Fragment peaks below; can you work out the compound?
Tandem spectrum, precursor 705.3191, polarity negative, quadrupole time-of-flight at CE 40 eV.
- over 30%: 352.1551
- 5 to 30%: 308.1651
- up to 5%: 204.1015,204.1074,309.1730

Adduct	[2M-H]-
Formula	C21H23NO4
Name	(2R)-2-{[3-(cyclopentyloxy)phenyl]formamido}-3-phenylpropanoic acid
Smiles	O=C(NC(Cc1ccccc1)C(=O)O)c1cccc(OC2CCCC2)c1
